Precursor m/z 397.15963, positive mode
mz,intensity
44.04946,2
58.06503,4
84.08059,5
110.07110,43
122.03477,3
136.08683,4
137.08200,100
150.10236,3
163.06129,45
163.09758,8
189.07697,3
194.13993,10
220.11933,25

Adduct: [M+H]+
Formula: C17H19F3N6O2
Smiles: CN1CCN(c2cc(NC(=O)Nc3ccc(OC(F)(F)F)cc3)ncn2)CC1
Instrument: Orbitrap ID-X
Collision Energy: 60% (normalized)
